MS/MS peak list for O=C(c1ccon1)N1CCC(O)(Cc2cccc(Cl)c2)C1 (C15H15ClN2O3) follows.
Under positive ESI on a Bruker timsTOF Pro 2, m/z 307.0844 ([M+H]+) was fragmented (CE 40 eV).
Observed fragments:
over 30%: 96.0084 [C4H2NO2+]	125.0159 [C7H6Cl+]	142.0785 [C11H10+]
5 to 30%: 115.0556 [C9H7+]	129.0708 [C10H9+]	141.0711 [C11H9+]	149.0162 [C9H6Cl+]	177.0478 [C11H10Cl+]
up to 5%: 82.0305 [C4H4NO+]	89.0395 [C7H5+]	90.0472 [C7H6+]	162.0236 [C10H7Cl+]	192.0583 [C11H11ClN+]	193.0660
